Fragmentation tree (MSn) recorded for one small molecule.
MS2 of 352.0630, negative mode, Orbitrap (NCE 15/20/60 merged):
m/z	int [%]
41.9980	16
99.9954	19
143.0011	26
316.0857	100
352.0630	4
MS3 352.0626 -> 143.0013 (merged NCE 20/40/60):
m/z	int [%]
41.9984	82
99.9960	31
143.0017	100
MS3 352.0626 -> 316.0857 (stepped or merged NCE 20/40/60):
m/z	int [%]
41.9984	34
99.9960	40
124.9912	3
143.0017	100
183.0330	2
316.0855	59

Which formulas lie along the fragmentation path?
C16H16Cl2N3O2- -(C11H12ClNO)-> C5H4ClN2O-
C16H16Cl2N3O2- -(ClH)-> C16H15ClN3O2-
PRECURSOR_TYPE: [M+Cl]-
Give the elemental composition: C16H16ClN3O2
Inferred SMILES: O=C1CCC(NC(=O)c2cc(Cl)c[nH]2)C(c2ccccc2)N1
Name: rac-4-chloro-N-[(2R,3S)-6-oxo-2-phenylpiperidin-3-yl]-1H-pyrrole-2-carboxamide
